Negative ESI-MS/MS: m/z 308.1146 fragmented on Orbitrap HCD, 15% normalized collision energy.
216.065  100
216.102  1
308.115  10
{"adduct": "[M-H]-", "formula": "C16H15N5O2", "fragments": "216.065 C10H8N4O2-", "smiles": "Cn1nncc1C(=O)Nc1ccc(OCc2ccncc2)cc1"}
